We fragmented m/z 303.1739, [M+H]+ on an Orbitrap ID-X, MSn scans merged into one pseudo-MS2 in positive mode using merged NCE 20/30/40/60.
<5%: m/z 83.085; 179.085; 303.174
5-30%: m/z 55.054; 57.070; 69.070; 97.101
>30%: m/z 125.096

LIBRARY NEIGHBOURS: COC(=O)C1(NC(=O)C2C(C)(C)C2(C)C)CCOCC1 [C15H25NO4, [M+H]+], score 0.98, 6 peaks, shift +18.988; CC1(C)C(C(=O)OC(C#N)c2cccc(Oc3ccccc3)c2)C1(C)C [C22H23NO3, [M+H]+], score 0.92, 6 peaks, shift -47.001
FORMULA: C14H26N2O3S
DIAGNOSTIC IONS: 57.070 = butyl cation
SMILES: CC1(C)C(C(=O)NCC2CCN(S(C)(=O)=O)C2)C1(C)C
